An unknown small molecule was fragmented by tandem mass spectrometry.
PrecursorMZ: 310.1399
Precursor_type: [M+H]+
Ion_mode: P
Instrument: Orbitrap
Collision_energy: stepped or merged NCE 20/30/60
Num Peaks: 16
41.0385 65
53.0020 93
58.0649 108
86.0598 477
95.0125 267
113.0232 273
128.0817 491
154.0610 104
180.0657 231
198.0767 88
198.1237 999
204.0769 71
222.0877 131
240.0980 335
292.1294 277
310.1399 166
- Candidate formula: C14H19N3O5
- Annotated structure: CC(C)c1nc(C2CN(C(=O)C3(C(=O)O)CC3)CCO2)no1
